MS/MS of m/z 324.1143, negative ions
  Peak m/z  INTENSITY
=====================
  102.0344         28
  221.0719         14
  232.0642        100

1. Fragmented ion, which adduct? [M-H]-
2. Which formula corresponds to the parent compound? C21H15N3O
3. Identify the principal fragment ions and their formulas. 232.0642 C15H8N2O-, 221.0719 C14H9N2O-, 102.0344 C7H4N-
4. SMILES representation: N#Cc1ccc(C=Nc2ccccc2C(=O)Nc2ccccc2)cc1
5. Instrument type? Orbitrap ID-X
6. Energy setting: NCE 30
